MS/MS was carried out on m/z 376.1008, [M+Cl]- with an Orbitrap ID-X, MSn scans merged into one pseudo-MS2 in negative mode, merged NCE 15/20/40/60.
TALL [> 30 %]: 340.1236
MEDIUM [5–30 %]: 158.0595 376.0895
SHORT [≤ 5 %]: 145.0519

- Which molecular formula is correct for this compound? C17H19N5OS
- Please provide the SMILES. c1cnc2ncnc(NCC(c3ccsc3)N3CCOCC3)c2c1
